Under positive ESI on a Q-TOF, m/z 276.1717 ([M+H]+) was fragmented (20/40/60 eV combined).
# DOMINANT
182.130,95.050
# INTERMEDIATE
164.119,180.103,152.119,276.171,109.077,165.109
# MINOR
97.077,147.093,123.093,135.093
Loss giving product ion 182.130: C6H6O. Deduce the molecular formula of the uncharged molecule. C15H21N3O2. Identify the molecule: 2-cyclobutylidene-N-[(2R,3S)-2-(1,3-dimethyl-1H-pyrazol-4-yl)oxolan-3-yl]acetamide. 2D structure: Cc1nn(C)cc1C1OCCC1NC(=O)C=C1CCC1.
